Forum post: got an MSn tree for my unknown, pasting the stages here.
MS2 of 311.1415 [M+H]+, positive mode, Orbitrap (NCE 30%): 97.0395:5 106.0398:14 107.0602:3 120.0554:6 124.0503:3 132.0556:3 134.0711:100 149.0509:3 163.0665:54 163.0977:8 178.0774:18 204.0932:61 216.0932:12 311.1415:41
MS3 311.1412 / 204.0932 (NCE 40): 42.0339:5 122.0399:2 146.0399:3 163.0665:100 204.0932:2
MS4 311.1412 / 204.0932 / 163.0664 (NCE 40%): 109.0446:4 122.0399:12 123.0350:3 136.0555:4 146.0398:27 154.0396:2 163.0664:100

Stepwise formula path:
C16H16FN6+, minus C5H5N3 gives C11H11FN3+, minus C2H3N gives C9H8FN2+
FORMULA: C16H15FN6
SMILES: CN(c1ncnc2ccc(F)cc12)C1CN(c2cnccn2)C1
